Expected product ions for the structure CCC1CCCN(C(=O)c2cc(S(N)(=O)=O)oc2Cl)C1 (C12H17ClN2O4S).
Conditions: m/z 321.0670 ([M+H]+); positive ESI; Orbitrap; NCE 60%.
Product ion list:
m/e	Abundance	annotation
55.0540	477	C4H7+
60.9837	46
63.9849	35	H2NOS+
69.0696	39	C5H9+
79.9797	20	H2NO2S+
80.0127	22
84.0805	23	C5H10N+
86.9629	28
87.9945	251
88.9785	999
99.0073	148
112.1117	48	C7H14N+
115.9896	37	C4H3ClNO+
116.9735	50
128.9736	98	C5H2ClO2+
140.1068	29	C8H14NO+
173.9854	32	C5H4NO4S+
207.9468	707	C5H3ClNO4S+
